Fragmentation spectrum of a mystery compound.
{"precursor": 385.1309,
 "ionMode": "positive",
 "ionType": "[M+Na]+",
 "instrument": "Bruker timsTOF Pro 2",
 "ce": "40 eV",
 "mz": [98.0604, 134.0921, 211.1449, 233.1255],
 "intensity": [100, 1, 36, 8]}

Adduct [M+Na]+ -> M = 385.1309 - 22.9892 = 362.1417 Da
Accurate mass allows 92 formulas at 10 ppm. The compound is C17H22N4O3S (+1.2 ppm, 9 rings plus double bonds).
Interpreting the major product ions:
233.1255 C11H18N2NaO2+, loss of C6H4N2OS
211.1449 C11H19N2O2+, loss of C6H3N2NaOS
98.0604 C5H8NO+, loss of C12H14N3NaO2S
Candidate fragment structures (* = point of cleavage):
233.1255 *C1COCCN1CC(=O)NCC1CCC1
211.1449 *C1COCCN1CC(=O)NCC1CCC1
98.0604 *CN1CCOCC1*
Spectrum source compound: O=C(CN1CCOCC1c1nc(-c2cccs2)no1)NCC1CCC1, C17H22N4O3S.
